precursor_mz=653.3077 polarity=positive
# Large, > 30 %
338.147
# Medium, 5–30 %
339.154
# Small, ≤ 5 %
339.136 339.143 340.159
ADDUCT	[2M+Na]+
FORMULA	C17H21N3O3
FRAGMENTS	338.147 C17H21N3NaO3+
SMILES	COc1cc(C#N)ccc1OCC(=O)N1CCN(C2CC2)CC1
INSTRUMENT	Bruker timsTOF Pro 2
COLLISION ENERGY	40 eV
CCS	272.4
